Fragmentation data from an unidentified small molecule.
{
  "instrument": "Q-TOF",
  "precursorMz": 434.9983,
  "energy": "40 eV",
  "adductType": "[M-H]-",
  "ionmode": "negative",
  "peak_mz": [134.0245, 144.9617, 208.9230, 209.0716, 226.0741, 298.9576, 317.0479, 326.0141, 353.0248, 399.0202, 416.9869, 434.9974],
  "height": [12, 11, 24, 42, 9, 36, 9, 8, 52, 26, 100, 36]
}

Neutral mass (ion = [M-H]-): 434.9983 + 1.0073 = 436.0056 Da.
Candidate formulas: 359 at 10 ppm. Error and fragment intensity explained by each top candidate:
C14H11ClF2N4O6S 0.0 ppm, 100%
C11H14ClN8O3PS2 -0.2 ppm, 100%
C12H13ClF4N4O3S2 +0.5 ppm, 100%
C12H14Cl2N8O2S2 -0.6 ppm, 100%
C19H14Cl2N2O4S +1.0 ppm, 100%
Fragment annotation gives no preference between C19H14Cl2N2O4S and C12H14Cl2N8O2S2; C19H14Cl2N2O4S is the formula (+1.0 ppm, RDBE 13).
Candidate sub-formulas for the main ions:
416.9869 C19H11Cl2N2O3S-, loss of water (H2O)
399.0202 C19H12ClN2O4S-, loss of hydrogen chloride (ClH)
226.0741 C13H10N2O2-, loss of C6H3Cl2O2S
209.0716 C13H9N2O-, loss of C6H4Cl2O3S
208.9230 C6H3Cl2O2S-, loss of C13H10N2O2
144.9617 C6H3Cl2-, loss of C13H10N2O4S
134.0245 C7H4NO2-, loss of C12H9Cl2NO2S
Proposed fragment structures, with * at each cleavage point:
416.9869 *c1ccccc1NC(=O)c1cccc(NS(=O)(=O)c2ccc(Cl)c(Cl)c2)c1
226.0741 *Nc1cccc(C(=O)Nc2ccccc2O)c1
209.0716 *Nc1cccc(C(=O)Nc2ccccc2*)c1
208.9230 *S(=O)(=O)c1ccc(Cl)c(Cl)c1
With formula C19H14Cl2N2O4S, the structure that explains the spectrum is O=C(Nc1ccccc1O)c1cccc(NS(=O)(=O)c2ccc(Cl)c(Cl)c2)c1.
